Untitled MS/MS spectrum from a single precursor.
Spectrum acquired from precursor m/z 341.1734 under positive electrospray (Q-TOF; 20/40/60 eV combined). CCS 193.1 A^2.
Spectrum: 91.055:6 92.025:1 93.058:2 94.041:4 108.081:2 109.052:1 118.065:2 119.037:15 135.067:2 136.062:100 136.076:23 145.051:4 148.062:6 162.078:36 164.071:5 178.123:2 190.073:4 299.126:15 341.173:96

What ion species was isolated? [M+H]+
Molecular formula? C17H20N6O2
Functional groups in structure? amide; aniline nitrogen; benzene ring; imidazole; pyrimidine
SMILES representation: CC(C)Oc1cccc(NC(=O)C(C)n2cnc3c(N)ncnc32)c1
